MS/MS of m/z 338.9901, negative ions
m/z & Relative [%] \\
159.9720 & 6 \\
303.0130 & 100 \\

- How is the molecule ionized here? [M+Cl]-
- What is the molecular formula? C12H14Cl2N2OS
- Structure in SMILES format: S=C(NCC1CCCO1)Nc1ccc(Cl)c(Cl)c1
- MS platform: Orbitrap ID-X
- CE: 15% (normalized)
